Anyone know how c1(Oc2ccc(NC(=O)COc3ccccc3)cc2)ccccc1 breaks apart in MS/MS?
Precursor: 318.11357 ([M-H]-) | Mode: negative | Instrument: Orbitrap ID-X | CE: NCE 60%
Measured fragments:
93.03389   999 [C6H5O-]
183.06789   231
108.02104   57
